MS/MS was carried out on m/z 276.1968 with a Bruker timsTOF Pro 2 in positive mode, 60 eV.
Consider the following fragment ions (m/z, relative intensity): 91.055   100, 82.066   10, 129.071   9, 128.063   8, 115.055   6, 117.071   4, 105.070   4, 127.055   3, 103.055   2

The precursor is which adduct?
[M+H]+
Which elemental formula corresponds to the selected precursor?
C17H26NO2+
Note: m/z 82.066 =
C5H8N+
MolecularFormula:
C17H25NO2
What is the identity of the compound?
1-[3-(hydroxymethyl)-3-phenylpiperidin-1-yl]-2-methylbutan-1-one
Give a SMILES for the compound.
CCC(C)C(=O)N1CCCC(CO)(c2ccccc2)C1
